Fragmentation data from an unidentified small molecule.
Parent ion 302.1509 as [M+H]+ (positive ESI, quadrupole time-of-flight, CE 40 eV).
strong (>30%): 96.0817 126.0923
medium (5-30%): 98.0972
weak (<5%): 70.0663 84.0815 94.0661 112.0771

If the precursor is [M+H]+, then M = 302.1509 - 1.0073 = 301.1436 Da.
Formula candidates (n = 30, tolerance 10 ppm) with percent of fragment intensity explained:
C13H20FN3O4 -0.5 ppm, 100%
C9H19N9OS +1.0 ppm, 100%
C14H24NO4P -2.2 ppm, 100%
C16H19N3O3 +3.3 ppm, 100%
Result: C16H19N3O3 (+3.3 ppm, RDBE 9). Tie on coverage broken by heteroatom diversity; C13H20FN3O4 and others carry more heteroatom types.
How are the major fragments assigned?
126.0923 C7H12NO+, loss of C9H8N2O2
98.0972 C6H12N+, loss of C10H8N2O3
96.0817 C6H10N+, loss of C10H10N2O3
84.0815 C5H10N+, loss of C11H10N2O3
The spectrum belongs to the C16H19N3O3 compound C1OC(c2nc(-c3ccccc3OC)no2)CN2CCCC12.
